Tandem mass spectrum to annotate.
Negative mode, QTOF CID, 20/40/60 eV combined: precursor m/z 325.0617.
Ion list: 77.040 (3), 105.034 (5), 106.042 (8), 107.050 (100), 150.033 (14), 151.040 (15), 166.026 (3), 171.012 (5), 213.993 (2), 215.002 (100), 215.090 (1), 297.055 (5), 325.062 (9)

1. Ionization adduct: [M-H]-
2. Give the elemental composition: C12H14N4O5S
3. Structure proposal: Cc1cc(C(=O)O)c(O)c(S(=O)(=O)Nc2nnn(C)c2C)c1
